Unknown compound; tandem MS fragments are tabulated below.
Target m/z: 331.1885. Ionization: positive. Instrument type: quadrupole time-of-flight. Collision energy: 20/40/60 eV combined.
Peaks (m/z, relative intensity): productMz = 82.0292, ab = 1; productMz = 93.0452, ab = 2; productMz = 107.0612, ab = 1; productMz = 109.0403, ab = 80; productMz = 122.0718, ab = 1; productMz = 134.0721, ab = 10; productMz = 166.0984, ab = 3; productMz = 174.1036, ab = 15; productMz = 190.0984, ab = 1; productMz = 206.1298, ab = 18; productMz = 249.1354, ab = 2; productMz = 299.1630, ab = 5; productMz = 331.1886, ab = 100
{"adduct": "[M+H]+", "formula": "C16H22N6O2", "groups": "amide, methoxy, aniline nitrogen, pyrrolidine, pyrazole, pyrimidine", "smiles": "COC1CC(CNC(=O)c2cnn(C)c2)N(c2cc(C)ncn2)C1"}
